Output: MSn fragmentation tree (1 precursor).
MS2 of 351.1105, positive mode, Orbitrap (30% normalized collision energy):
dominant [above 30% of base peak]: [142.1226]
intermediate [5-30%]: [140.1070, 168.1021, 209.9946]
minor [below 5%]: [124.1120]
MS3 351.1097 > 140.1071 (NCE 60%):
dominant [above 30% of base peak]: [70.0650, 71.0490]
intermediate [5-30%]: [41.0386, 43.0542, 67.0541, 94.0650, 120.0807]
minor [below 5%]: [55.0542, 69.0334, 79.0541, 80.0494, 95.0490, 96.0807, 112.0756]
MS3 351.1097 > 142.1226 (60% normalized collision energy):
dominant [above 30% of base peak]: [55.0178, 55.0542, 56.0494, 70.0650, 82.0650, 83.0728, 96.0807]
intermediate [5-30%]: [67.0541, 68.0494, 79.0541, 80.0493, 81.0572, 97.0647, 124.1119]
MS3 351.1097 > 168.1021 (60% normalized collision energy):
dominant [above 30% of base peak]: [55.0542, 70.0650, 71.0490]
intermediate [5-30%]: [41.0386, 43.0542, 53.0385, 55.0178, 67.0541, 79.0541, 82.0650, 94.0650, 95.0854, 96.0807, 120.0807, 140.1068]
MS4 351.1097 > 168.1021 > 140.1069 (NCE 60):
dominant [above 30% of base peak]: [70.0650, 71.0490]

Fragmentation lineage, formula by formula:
C13H18F3N4O2S+ -(C5H4F3N3OS)-> C8H14NO+
C13H18F3N4O2S+ -(C5H2F3N3OS)-> C8H16NO+
C13H18F3N4O2S+ -(C4H4F3N3S)-> C9H14NO2+ -(CO)-> C8H14NO+
Question: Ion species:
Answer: [M+H]+
Question: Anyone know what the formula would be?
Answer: C13H17F3N4O2S
Question: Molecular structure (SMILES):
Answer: O=C(Nc1nnc(CC(F)(F)F)s1)N1CCCC1C1CCCO1
